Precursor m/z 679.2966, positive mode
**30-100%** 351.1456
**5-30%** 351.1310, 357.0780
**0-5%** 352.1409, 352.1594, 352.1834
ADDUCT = [2M+Na]+
FORMULA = C17H20N4O3
RDBE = 10
INSTRUMENT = Bruker timsTOF Pro 2
COLLISION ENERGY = 40 eV
CCS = 235.6
